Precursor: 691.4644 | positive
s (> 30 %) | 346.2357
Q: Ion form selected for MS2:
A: [2M+H]+
Q: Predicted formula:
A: C17H27N7O
Q: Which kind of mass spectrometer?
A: Bruker timsTOF Pro 2
Q: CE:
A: 20 eV
Q: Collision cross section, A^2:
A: 262.3
